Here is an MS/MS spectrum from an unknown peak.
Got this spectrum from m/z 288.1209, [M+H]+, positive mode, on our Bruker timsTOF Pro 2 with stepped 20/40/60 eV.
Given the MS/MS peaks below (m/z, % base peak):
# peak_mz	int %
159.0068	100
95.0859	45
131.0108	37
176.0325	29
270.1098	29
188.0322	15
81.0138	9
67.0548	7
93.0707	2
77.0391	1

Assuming [M+H]+, subtracting the adduct gives 288.1209 - 1.0073 = 287.1136 Da for the neutral.
Taking C14H16F3NO2 from the 31 candidates at 10 ppm (+1.1 ppm error, RDBE 6).
Which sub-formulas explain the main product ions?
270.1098 C14H15F3NO+, loss of water (H2O)
188.0322 C8H5F3NO+, loss of C6H12O
176.0325 C7H5F3NO+, loss of C7H12O
159.0068 C7H2F3O+, loss of C7H15NO
131.0108 C6H2F3+, loss of C8H15NO2
95.0859 C7H11+, loss of C7H6F3NO2
67.0548 C5H7+, loss of C9H10F3NO2
Parts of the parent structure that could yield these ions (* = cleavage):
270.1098 *C(CNC(=O)c1cc(F)c(F)c(F)c1)C1CCCC1
188.0322 *CNC(=O)c1cc(F)c(F)c(F)c1
176.0325 *NC(=O)c1cc(F)c(F)c(F)c1
159.0068 *C(=O)c1cc(F)c(F)c(F)c1
Conclusion: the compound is O=C(NCC(O)C1CCCC1)c1cc(F)c(F)c(F)c1, formula C14H16F3NO2.
